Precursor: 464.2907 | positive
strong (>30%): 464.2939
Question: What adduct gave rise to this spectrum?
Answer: [M+H]+
Question: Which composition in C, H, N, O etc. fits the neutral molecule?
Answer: C28H37N3O3
Question: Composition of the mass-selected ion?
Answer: C28H38N3O3+
Question: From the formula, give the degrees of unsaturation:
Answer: 12
Question: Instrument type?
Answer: Orbitrap ID-X
Question: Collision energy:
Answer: NCE 15%
